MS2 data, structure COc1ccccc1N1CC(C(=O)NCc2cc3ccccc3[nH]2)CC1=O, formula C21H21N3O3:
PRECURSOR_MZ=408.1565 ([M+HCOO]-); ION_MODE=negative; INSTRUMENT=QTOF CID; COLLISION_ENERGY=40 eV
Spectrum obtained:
mz,intensity,formula
98.0267,999,C4H4NO2-
110.0249,383,C5H4NO2-
233.0909,81,C12H13N2O3-
107.0398,43,
122.0611,34,C7H8NO-
116.0504,33,C8H6N-
Ion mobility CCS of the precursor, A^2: 198.6
